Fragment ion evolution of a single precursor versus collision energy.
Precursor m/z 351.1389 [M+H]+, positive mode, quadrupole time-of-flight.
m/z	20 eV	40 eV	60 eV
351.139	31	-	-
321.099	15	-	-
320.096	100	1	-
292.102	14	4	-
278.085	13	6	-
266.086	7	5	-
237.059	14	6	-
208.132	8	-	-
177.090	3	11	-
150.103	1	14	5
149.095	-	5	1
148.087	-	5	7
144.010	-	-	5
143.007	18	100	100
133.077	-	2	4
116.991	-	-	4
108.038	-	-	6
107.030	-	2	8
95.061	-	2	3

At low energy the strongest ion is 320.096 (C16H16ClFN3O+), but at high energy 143.007 (C7H5ClF+) outgrows it.
{"fragments": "320.096 C16H16ClFN3O+, 292.102 C15H16ClFN3+, 278.085 C14H14ClFN3+, 237.059 C12H11ClFN2+, 143.007 C7H5ClF+", "formula": "C17H20ClFN4O", "smiles": "CN1C(=O)CCC(NCc2cc(Cl)ccc2F)C1c1ccnn1C", "name": "rac-(5R,6R)-5-{[(5-chloro-2-fluorophenyl)methyl]amino}-1-methyl-6-(1-methyl-1H-pyrazol-5-yl)piperidin-2-one"}
